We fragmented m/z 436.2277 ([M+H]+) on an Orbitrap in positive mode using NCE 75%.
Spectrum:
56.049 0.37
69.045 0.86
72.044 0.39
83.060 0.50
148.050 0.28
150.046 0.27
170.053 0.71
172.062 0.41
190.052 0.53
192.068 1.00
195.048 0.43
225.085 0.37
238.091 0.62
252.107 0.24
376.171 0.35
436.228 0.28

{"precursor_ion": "C20H28F2N7O2+", "formula": "C20H27F2N7O2", "groups": "aniline nitrogen; pyridine; morpholine", "smiles": "CC1COCCN1c1nc(-c2cnc(N)cc2C(F)F)nc(N2C(C)COCC2C)n1"}
